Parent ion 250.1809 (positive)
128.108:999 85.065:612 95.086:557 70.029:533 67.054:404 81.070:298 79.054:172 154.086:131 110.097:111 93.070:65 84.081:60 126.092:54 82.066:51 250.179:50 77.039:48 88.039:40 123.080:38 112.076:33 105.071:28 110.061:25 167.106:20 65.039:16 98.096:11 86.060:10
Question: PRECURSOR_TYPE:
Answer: [M+H-H2O]+
Question: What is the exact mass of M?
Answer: 267.1834
Question: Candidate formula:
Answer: C15H25NO3
Question: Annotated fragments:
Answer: 154.086 C8H12NO2+; 128.108 C7H14NO+; 95.086 C7H11+; 85.065 C5H9O+; 81.070 C6H9+; 79.054 C6H7+; 70.029 C3H4NO+; 67.054 C5H7+
Question: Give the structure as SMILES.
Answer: O=C(CC1(O)CCCCC1)N1CCOC2CCCC21
Question: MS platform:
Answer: Bruker timsTOF Pro 2
Question: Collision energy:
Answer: 40 eV
Question: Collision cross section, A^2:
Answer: 160.0
